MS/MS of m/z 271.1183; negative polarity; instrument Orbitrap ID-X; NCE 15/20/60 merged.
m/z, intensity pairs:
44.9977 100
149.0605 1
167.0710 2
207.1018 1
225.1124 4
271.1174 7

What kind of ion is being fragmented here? [M+HCOO]-
What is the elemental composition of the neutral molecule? C12H18O4
Which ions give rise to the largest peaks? 225.1124 C12H17O4-
So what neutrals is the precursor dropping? CH2O2 (formic acid from the adduct) to 225.1124
Which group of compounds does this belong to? Organooxygen compounds / Carbonyl compounds
Top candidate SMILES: C1(C)(O)CC(O)C(C=CC(C)(C)O)=CC1=O
Exam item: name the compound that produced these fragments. acremine A
Organism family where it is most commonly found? Bionectriaceae
